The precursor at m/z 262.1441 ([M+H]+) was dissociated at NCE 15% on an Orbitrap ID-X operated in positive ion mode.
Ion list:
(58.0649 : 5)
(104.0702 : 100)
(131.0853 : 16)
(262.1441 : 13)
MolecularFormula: C15H19NO3
Give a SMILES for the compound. CCN(CC(=O)O)C(=O)Cc1ccc2c(c1)CCC2
